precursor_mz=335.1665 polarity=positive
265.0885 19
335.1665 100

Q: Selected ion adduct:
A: [M+H]+
Q: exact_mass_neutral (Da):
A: 334.1594
Q: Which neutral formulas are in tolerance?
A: C16H24F2O5 (+0.1 ppm), C20H19FN4 (-0.5 ppm), C19H26O3S (-3.1 ppm); 23 CHNOPSFCl formulas within 5 ppm
Q: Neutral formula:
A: C20H19FN4
Q: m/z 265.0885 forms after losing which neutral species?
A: C5H10
Q: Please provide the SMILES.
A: CCCCCn1c(-c2ccc(F)cc2)nc2nc3ccccc3nc21
Q: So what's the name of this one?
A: 2-(4-fluorophenyl)-1-pentyl-1H-imidazo[4,5-b]quinoxaline
Q: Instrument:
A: Orbitrap ID-X
Q: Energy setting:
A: NCE 20
